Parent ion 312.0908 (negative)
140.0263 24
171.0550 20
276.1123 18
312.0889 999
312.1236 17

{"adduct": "[M-H]-", "formula": "C17H16ClN3O", "groups": "amide; benzene ring; imidazole; aryl chloride", "smiles": "c12cc(CCC(=O)Nc3ccc(C)c(Cl)c3)ccc1nc[nH]2", "name": "3-(1H-1,3-BENZODIAZOL-5-YL)-N-(3-CHLORO-4-METHYLPHENYL)PROPANAMIDE", "instrument": "Orbitrap ID-X", "collision_energy": "NCE 20"}
